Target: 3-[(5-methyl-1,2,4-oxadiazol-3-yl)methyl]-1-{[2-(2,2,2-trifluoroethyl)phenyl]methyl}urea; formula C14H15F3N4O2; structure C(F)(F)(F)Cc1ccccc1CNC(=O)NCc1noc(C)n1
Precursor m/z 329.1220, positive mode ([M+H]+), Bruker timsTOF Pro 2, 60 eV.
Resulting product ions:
# + up to 5%
103.0534 [C8H7+] 123.0594 [C8H8F+]
# ++ 5 to 30%
153.0511 [C9H7F2+]
# +++ over 30%
133.0452 [C9H6F+]
CCS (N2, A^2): 167.8
